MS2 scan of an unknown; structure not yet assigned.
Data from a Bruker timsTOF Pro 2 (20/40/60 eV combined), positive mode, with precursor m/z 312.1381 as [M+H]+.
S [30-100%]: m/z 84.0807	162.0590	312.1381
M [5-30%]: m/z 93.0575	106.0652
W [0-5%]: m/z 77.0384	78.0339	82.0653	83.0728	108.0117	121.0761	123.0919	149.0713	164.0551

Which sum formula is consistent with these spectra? C14H21N3O3S. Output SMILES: CS(=O)(=O)N1CCCCC1C(=O)NCCc1cccnc1. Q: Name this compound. 1-methanesulfonyl-N-[2-(pyridin-3-yl)ethyl]piperidine-2-carboxamide.
